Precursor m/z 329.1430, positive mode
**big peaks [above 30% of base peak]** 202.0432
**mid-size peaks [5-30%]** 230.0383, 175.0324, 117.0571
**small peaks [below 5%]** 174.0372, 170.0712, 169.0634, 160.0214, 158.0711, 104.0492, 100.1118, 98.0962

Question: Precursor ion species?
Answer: [M+H]+
Question: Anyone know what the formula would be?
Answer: C17H20N4OS
Question: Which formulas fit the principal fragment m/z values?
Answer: 230.0383 C11H8N3OS+, 202.0432 C10H8N3S+, 100.1118 C6H14N+
Question: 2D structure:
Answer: CC1CCN(C(=O)CSc2ccc(-c3cccnc3)nn2)CC1
Question: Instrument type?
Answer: Orbitrap ID-X
Question: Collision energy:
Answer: 60% (normalized)
